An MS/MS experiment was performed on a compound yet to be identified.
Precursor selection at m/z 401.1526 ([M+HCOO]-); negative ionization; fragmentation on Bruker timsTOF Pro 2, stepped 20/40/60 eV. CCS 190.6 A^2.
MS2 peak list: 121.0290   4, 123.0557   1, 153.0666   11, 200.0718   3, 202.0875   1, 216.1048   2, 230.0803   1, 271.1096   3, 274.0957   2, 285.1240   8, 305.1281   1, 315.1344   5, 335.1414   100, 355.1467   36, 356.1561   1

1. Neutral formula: C17H22F2N2O4
2. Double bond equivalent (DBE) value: 7
3. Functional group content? amide, tertiary amine, benzene ring, morpholine
4. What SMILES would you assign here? O=C(NCc1ccc2c(c1)OCCCO2)C1COCCN1CC(F)F
5. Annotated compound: 4-(2,2-difluoroethyl)-N-[(3,4-dihydro-2H-1,5-benzodioxepin-7-yl)methyl]morpholine-3-carboxamide
